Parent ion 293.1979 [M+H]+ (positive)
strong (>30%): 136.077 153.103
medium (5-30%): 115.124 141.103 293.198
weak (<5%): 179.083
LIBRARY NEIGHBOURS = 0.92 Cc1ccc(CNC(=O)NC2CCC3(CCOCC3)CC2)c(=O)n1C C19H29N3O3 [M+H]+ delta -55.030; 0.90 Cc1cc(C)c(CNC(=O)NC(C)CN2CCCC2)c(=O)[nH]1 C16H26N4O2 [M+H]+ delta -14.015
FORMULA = C15H24N4O2
FRAGMENTS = 153.103 C8H13N2O+; 141.103 C7H13N2O+; 136.077 C8H10NO+; 115.124 C6H15N2+
GROUPS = secondary amine; urea; pyridine; piperidine
SMILES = Cc1ccc(CNC(=O)NCC2CCCNC2)c(=O)n1C
INSTRUMENT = Bruker timsTOF Pro 2
COLLISION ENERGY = 20 eV
CCS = 169.4
